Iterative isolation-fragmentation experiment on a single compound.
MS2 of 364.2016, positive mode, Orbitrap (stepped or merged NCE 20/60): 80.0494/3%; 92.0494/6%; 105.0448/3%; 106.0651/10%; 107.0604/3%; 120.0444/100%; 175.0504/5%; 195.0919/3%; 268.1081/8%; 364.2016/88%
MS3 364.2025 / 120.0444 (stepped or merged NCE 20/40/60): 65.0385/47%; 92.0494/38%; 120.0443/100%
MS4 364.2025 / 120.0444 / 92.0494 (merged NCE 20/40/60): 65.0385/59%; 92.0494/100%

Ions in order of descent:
C22H26N3O2+, minus C15H20N2O gives C7H6NO+, minus CO gives C6H6N+
1. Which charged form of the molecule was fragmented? [M+H]+
2. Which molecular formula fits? C22H25N3O2
3. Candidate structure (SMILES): O=C1C(c2cccnc2)N(CC2CCCCC2)C(=O)CN1c1ccccc1
4. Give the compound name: 4-(CYCLOHEXYLMETHYL)-1-PHENYL-3-(PYRIDIN-3-YL)PIPERAZINE-2,5-DIONE
